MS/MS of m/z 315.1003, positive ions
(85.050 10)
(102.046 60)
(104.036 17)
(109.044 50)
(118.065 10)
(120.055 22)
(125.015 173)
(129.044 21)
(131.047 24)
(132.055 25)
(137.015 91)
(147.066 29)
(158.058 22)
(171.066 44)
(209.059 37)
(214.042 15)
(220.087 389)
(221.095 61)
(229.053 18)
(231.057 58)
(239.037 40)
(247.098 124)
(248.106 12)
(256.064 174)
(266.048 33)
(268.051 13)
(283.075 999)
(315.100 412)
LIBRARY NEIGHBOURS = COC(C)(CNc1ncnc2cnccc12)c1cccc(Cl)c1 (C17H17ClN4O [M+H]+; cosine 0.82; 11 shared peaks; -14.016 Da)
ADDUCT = [M+H]+
CANDIDATE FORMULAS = C15H15N4O2P (-0.8 ppm), C16H15ClN4O (-1.3 ppm), C15H19ClO5 (+2.9 ppm), C13H21ClF2O2S (+3.6 ppm); 31 CHNOPSFCl formulas within 5 ppm
FORMULA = C16H15ClN4O
SMILES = C(Nc1ncnc2ncccc12)C(OC)c1ccccc1Cl
INSTRUMENT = Orbitrap ID-X
COLLISION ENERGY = merged NCE 20/30/60
